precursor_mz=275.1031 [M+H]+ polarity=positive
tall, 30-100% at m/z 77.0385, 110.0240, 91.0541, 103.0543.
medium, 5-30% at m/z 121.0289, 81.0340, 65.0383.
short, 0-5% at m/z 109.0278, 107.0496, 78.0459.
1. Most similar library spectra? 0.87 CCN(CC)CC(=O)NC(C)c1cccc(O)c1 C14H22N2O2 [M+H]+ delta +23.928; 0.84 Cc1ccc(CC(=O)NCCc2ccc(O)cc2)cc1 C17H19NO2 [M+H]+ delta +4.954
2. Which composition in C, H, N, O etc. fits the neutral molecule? C14H14N2O4
3. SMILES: Cc1cc(C(=O)NCC2COc3ccccc3O2)no1
4. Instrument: Bruker timsTOF Pro 2
5. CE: 60 eV
6. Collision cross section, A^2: 157.9
